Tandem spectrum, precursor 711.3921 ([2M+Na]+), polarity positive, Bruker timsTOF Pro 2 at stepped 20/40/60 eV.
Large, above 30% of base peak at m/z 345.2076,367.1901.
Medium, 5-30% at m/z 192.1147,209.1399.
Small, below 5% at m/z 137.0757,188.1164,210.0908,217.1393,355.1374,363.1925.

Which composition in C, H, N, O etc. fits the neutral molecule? C19H25FN4O. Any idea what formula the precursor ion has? C38H50F2N8NaO2+. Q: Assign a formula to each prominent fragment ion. 367.1901 C19H25FN4NaO+; 209.1399 C10H17N4O+. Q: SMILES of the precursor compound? Cc1ccc(C(C)NC(=O)N2CCC(Cn3cccn3)CC2)cc1F.
